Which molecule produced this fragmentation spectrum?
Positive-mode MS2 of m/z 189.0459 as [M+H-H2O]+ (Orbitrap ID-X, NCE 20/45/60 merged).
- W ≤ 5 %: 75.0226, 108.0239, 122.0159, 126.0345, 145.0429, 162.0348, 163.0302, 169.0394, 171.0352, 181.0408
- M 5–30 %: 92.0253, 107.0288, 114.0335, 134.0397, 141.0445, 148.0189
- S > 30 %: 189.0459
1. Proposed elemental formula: C10H7FN2O2
2. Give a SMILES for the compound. O=C(O)c1c(F)cccc1-n1cccn1
